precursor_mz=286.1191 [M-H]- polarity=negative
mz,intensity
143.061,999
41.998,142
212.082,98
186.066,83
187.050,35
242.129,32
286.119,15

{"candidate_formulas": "C9H18N7O2P (+1.5 ppm), C15H17N3O3 (-2.1 ppm), C8H17N9OS (-4.5 ppm); 13 CHNOPSFCl formulas within 5 ppm", "formula": "C15H17N3O3", "precursor_ion": "C15H16N3O3-", "fragments": "242.129 C14H16N3O-, 212.082 C12H10N3O-, 186.066 C10H8N3O-, 143.061 C9H7N2-, 41.998 CNO-", "diagnostic_ions": "41.998 = cyanate", "rdbe": "9", "smiles": "O=C(O)CCCCNC(=O)c1ccc(-c2ccn[nH]2)cc1", "instrument": "Orbitrap ID-X", "collision_energy": "NCE 45%"}
